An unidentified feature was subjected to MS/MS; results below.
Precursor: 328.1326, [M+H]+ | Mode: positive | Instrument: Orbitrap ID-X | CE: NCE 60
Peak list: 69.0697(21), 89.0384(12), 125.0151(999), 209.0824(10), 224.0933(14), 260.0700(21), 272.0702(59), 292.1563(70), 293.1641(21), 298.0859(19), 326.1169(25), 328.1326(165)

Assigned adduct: [M+H]+. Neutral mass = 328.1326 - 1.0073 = 327.1253 Da.
How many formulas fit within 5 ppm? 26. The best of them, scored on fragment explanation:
C17H18ClN5 +0.8 ppm, 100%
C13H19FN5O2P -2.2 ppm, 85%
C14H19ClFN5O -2.7 ppm, 90%
Top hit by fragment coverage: C17H18ClN5 [+0.8 ppm, RDBE 11]
Explained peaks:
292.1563 C17H18N5+, loss of hydrogen chloride (ClH)
272.0702 C13H11ClN5+, loss of C4H8
125.0151 C7H6Cl+, loss of C10H13N5; chlorobenzyl
Fragment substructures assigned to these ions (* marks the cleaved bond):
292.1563 *c1ccc(Cn2ncc3c(N4CCCCC4)ncnc32)cc1
125.0151 *Cc1ccc(Cl)cc1
Formula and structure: C17H18ClN5; c1cc(Cl)ccc1Cn1ncc2c(N3CCCCC3)ncnc21
